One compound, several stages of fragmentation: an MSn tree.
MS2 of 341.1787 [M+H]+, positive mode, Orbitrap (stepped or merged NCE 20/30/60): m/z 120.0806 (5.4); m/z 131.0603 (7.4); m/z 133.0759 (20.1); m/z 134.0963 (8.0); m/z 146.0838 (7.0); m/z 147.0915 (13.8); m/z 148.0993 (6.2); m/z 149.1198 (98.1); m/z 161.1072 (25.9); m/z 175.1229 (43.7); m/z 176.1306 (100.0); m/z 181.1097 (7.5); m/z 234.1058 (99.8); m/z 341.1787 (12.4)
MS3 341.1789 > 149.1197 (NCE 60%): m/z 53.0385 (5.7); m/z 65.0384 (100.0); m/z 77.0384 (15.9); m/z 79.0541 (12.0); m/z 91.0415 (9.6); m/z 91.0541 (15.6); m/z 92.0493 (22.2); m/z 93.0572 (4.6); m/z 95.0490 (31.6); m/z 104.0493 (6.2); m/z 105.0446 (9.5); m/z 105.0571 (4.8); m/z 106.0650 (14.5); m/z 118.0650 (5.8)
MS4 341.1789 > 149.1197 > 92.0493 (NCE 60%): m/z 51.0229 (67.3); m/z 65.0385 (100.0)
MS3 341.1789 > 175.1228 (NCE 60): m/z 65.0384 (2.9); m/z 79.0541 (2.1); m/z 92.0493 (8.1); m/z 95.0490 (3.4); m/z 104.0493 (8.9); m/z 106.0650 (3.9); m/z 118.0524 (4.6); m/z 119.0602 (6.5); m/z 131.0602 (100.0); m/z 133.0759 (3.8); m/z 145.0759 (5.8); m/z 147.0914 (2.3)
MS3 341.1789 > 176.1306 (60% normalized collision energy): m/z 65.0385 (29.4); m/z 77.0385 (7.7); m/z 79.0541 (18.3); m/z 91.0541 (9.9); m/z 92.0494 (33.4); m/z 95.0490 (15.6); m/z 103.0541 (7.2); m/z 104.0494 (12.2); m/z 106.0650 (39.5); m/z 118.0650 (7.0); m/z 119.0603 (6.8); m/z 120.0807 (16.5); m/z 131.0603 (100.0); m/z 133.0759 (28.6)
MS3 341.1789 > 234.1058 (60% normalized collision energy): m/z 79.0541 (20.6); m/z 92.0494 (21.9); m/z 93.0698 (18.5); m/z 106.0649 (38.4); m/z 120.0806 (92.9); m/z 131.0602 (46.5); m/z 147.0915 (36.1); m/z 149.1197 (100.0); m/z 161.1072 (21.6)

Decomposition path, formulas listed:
C19H25N4S+ -(C9H10N3S)-> C10H15N+
C19H25N4S+ -(C8H10N2S)-> C11H15N2+
C19H25N4S+ -(C8H9N2S)-> C11H16N2+
C19H25N4S+ -(C7H9N)-> C12H16N3S+
{"formula": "C19H24N4S", "smiles": "CCN(CC)c1ccc(C=NNC(=S)NCc2ccccc2)cc1", "name": "4-(diethylamino)benzaldehyde N-benzylthiosemicarbazone"}
